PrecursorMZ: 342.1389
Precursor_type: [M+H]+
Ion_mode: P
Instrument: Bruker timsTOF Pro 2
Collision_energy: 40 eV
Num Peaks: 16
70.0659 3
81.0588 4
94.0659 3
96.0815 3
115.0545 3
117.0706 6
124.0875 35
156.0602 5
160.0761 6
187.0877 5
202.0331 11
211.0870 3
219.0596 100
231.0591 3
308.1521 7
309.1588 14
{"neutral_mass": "341.1310", "precursor_ion": "C17H20N5OS+", "fragments": "231.0591 C12H11N2OS+; 219.0596 C11H11N2OS+; 202.0331 C11H8NOS+; 187.0877 C11H11N2O+; 156.0602 C6H10N3S+; 124.0875 C6H10N3+", "formula": "C17H19N5OS", "rdbe": "11", "groups": "thioether; benzene ring; pyrimidine", "smiles": "Cc1c(-c2ccccc2)[nH]c(SCc2n[nH]c(C(C)C)n2)nc1=O", "name": "5-methyl-6-phenyl-2-({[5-(propan-2-yl)-1H-1,2,4-triazol-3-yl]methyl}sulfanyl)-1,4-dihydropyrimidin-4-one"}
